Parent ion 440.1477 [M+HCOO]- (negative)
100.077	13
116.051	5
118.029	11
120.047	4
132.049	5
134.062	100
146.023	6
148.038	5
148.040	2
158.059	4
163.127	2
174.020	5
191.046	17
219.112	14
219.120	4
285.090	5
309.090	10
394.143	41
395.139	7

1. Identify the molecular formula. C21H21N3O5
2. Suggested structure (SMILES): CCCNC(=O)C1CN(C(=O)Cn2c(=O)oc3ccccc32)c2ccccc2O1
3. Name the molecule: 4-[2-(2-oxo-2,3-dihydro-1,3-benzoxazol-3-yl)acetyl]-N-propyl-3,4-dihydro-2H-1,4-benzoxazine-2-carboxamide
4. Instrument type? Bruker timsTOF Pro 2
5. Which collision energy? 20/40/60 eV combined
6. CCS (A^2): 204.6
